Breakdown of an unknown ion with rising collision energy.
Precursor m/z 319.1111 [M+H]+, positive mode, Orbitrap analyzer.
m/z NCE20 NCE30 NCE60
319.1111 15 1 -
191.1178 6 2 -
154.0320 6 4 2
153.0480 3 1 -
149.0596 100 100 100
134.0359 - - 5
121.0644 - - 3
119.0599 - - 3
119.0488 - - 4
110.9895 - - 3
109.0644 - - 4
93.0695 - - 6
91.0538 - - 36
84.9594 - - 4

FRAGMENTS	149.0596 C9H9O2+; 91.0538 C7H7+
FORMULA	C16H18N2O3S
SMILES	COc1c(C)cccc1C(=O)NCCNC(=O)c1cccs1
